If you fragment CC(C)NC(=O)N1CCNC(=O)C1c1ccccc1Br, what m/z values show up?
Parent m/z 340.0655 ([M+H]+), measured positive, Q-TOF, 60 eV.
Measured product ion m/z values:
	77.039|19 (C6H5+)
	78.047|10 (C6H6+)
	90.047|6 (C7H6+)
	104.050|7 (C7H6N+)
	104.063|23
	146.060|10 (C9H8NO+)
	155.061|6 (C10H7N2+)
	156.069|14 (C10H8N2+)
	156.966|24 (C6H6Br+)
	168.966|25 (C7H6Br+)
	183.977|100 (C7H7BrN+)
	184.064|13 (C11H8N2O+)
